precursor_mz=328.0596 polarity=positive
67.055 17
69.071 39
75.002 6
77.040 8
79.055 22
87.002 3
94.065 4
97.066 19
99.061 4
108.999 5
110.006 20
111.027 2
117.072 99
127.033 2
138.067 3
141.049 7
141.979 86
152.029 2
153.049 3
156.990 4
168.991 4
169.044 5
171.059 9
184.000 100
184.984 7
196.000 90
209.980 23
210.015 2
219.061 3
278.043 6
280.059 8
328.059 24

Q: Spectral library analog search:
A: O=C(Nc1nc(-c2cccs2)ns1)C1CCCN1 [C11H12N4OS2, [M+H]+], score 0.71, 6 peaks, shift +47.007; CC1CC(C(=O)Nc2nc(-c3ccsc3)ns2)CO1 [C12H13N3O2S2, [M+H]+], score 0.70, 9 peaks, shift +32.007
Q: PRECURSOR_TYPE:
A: [M+H]+
Q: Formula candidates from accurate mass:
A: C9H17ClF3NO4S (+1.3 ppm), C11H11FN5O4P (-2.9 ppm), C13H14FN3O2S2 (+3.6 ppm); 88 CHNOPSFCl formulas within 10 ppm
Q: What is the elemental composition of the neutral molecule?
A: C13H14FN3O2S2
Q: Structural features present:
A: amide; thiophene
Q: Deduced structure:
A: n1c(-c2cccs2)nsc1NC(=O)C1(CF)CCOCC1
Q: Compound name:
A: 4-(fluoromethyl)-N-[3-(thiophen-2-yl)-1,2,4-thiadiazol-5-yl]oxane-4-carboxamide
Q: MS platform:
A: Bruker timsTOF Pro 2
Q: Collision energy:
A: 40 eV
Q: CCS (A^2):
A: 173.8
